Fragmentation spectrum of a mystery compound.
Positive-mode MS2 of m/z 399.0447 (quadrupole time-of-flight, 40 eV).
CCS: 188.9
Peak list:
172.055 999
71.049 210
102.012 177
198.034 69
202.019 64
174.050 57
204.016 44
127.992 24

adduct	[M+H]+
formula	C16H16Cl2N4O2S
smiles	O=C(Nc1nnc(C2CCCO2)s1)NC1CC1c1c(Cl)cccc1Cl
